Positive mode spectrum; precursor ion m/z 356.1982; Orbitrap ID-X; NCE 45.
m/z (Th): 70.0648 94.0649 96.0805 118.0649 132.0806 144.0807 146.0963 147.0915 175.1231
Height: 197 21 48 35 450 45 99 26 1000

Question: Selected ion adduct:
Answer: [M+H]+
Question: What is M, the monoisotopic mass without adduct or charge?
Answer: 355.1896
Question: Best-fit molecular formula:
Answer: C20H25N3O3
Question: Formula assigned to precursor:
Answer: C20H26N3O3+
Question: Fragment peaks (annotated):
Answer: 175.1231 C11H15N2+; 146.0963 C10H12N+; 144.0807 C10H10N+; 132.0806 C9H10N+; 118.0649 C8H8N+; 96.0805 C6H10N+; 70.0648 C4H8N+
Question: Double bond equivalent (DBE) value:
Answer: 10
Question: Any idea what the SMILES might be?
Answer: C(=O)(CN1CCC(c2ccccn2)CC1)Nc1ccc(OC)c(OC)c1
